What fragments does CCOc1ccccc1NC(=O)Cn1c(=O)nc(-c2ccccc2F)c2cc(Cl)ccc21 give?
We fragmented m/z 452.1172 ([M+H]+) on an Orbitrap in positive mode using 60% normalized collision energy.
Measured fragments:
#m/z|Height
123.024|4
134.040|4
163.006|4
181.016|17
214.042|28
224.075|4
239.037|12
244.032|24
245.040|3
252.069|33
257.028|6
258.035|6
259.043|28
260.027|4
275.038|15
287.038|100
